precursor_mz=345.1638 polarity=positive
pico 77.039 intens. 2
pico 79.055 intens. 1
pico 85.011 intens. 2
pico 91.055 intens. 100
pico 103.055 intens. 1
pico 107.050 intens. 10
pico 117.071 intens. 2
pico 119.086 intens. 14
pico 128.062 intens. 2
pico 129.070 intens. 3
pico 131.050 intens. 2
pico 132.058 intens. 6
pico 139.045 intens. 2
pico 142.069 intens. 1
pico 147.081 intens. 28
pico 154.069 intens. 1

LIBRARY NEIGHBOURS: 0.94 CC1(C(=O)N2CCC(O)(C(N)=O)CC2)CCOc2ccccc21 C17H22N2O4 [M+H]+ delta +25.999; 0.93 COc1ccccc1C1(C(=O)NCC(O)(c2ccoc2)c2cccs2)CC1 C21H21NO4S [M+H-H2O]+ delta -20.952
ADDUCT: [M+H]+
CANDIDATE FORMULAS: C10H26FN6O2PS (+1.6 ppm), C19H24N2O2S (+2.0 ppm), C18H26ClFO3 (+3.1 ppm), C17H23F3N2S (+9.1 ppm), C16H25F5S (-9.3 ppm); 64 CHNOPSFCl formulas within 10 ppm
FORMULA: C19H24N2O2S
PRECURSOR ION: C19H25N2O2S+
SMILES: CC(C)c1nc(CCNC(=O)C2(C)CCOc3ccccc32)cs1
INSTRUMENT: Bruker timsTOF Pro 2
COLLISION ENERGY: 60 eV
CCS: 183.3
